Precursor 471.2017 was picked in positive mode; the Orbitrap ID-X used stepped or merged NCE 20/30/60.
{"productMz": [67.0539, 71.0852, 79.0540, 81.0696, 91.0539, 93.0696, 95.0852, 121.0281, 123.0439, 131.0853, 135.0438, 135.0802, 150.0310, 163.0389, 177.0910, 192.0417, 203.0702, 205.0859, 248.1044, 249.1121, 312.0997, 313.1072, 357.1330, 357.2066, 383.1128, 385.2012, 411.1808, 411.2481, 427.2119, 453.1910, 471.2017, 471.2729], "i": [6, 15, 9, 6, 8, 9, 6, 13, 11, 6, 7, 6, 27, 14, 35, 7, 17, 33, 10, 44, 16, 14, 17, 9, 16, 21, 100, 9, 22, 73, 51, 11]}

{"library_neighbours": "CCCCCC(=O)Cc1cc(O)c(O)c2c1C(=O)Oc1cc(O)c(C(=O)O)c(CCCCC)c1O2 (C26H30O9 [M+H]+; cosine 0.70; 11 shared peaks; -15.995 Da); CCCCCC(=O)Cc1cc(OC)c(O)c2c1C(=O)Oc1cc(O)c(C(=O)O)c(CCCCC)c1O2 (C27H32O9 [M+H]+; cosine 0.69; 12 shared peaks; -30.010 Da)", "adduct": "[M+H]+", "candidate_formulas": "C26H30O8 (+0.8 ppm), C12H24F6N10O3 (+1.5 ppm), C19H28ClFN8O3 (-2.7 ppm), C18H35Cl2F3N2O4 (+3.9 ppm); 126 CHNOPSFCl formulas within 5 ppm", "formula": "C26H30O8", "rdbe": "12", "smiles": "CCCCCC(=O)Cc1cc(O)cc2c1C(=O)Oc1cc(O)c(C(=O)O)c(CCCCC)c1O2", "name": "Physodic acid"}
